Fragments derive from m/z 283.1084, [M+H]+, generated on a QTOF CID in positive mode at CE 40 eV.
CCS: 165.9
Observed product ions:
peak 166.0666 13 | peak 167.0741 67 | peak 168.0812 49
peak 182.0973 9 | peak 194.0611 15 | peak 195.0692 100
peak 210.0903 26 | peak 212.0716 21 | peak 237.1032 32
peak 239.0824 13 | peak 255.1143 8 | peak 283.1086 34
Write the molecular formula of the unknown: C16H14N2O3. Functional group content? amide; alcohol; benzene ring; pyridine; furan. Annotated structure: O=C(NCCO)c1cc(-c2ccco2)nc2ccccc12.
